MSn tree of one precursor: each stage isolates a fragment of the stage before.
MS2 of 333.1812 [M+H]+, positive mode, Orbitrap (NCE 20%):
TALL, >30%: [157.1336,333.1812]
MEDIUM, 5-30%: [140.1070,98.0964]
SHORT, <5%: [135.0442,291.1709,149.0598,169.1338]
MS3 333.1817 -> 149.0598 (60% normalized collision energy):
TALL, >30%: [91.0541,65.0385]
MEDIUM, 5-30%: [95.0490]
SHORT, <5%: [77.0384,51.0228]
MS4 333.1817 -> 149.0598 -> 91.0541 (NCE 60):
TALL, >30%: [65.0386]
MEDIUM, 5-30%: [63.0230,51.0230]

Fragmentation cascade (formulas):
C18H25N2O4+ -(C9H16N2O2)-> C9H9O2+ -(C2H2O2)-> C7H7+
Formula	C18H24N2O4
Smiles	CC(=O)N1CCC(CNC(=O)CCc2cccc3c2OCO3)CC1
